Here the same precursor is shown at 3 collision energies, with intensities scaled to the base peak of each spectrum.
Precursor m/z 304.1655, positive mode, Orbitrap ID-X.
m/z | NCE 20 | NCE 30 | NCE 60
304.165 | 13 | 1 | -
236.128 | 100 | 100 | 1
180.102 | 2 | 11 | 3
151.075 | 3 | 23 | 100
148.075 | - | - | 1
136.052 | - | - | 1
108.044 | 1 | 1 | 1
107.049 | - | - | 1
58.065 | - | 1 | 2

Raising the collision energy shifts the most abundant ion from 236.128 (C13H18NO3+) to 151.075 (C9H11O2+).
1. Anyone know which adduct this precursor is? [M+H]+
2. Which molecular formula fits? C16H21N3O3
3. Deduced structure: COc1ccc(CC(=O)NCCCn2ccnc2)cc1OC
